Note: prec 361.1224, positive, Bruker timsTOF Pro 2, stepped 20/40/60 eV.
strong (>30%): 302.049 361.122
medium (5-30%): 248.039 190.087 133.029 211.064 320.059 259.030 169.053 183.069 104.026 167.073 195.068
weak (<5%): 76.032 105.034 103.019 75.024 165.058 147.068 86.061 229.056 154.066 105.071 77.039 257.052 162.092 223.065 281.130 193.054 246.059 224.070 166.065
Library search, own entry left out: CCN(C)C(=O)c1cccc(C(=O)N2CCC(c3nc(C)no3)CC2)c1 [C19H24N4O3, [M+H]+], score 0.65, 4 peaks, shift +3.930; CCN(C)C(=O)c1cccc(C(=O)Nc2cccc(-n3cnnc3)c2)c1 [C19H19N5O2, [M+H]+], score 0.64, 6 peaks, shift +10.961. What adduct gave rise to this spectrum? [M+H]+. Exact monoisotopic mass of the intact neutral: 360.1144. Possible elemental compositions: C18H20N2O4S (+2.1 ppm), C10H25ClN6O2S2 (-4.9 ppm), C8H19ClF2N10S (-5.6 ppm), C18H17FN2O5 (+8.3 ppm), C21H14F2N4 (-9.8 ppm); 107 CHNOPSFCl formulas within 10 ppm. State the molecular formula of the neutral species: C18H20N2O4S. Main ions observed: 302.049 C15H12NO4S+; 190.087 C11H12NO2+; 133.029 C8H5O2+. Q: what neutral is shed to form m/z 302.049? C3H9N. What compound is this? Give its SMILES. CCN(C)C(=O)c1cccc(C(=O)Nc2ccc(S(C)(=O)=O)cc2)c1.
